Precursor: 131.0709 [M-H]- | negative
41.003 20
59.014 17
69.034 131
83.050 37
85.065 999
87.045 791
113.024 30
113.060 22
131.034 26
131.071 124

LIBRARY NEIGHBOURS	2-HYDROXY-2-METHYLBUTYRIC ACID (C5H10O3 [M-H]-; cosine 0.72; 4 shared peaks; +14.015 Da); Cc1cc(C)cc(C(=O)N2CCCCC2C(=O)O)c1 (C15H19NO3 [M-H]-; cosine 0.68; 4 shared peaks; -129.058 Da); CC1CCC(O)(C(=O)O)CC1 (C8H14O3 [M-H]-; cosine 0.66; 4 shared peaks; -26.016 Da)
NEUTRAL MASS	132.0786
FORMULA	C6H12O3
FRAGMENTS	87.045 C4H7O2-, 85.065 C5H9O-, 83.050 C5H7O-, 69.034 C4H5O-
INSTRUMENT	Orbitrap ID-X
COLLISION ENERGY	NCE 30
